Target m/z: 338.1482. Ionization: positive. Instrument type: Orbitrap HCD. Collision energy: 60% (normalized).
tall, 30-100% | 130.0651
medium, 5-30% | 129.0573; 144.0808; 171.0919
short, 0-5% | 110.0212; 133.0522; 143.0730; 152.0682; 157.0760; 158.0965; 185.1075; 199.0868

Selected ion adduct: [M+H]+. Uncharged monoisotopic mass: 337.1402. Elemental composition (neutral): C17H18F3N3O. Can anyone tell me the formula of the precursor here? C17H19F3N3O+. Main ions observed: 171.0919 C11H11N2+; 130.0651 C9H8N+; 129.0573 C9H7N+. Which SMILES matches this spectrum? CC1CN(C(=O)c2ccnc3ccccc23)CCN1CC(F)(F)F.
